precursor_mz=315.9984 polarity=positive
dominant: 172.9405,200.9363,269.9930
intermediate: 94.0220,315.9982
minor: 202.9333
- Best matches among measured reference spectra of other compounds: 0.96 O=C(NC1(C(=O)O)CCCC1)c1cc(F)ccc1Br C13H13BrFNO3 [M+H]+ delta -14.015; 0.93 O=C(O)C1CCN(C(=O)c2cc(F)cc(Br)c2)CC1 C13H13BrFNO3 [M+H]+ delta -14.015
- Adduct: [M+H]+
- what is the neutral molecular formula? C12H11BrFNO3
- Main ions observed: 269.9930 C11H10BrFNO+, 200.9363 C7H3BrFO+, 172.9405 C6H3BrF+
- What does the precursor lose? CH2O2 (formic acid (or H2O + CO)) to 269.9930
- how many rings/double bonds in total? 7
- SMILES: O=C(O)C1CCCN1C(=O)c1cc(F)cc(Br)c1
- So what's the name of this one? (2R)-1-(3-bromo-5-fluorobenzoyl)pyrrolidine-2-carboxylic acid
- Instrument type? Bruker timsTOF Pro 2
- CE: stepped 20/40/60 eV
- CCS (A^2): 159.6
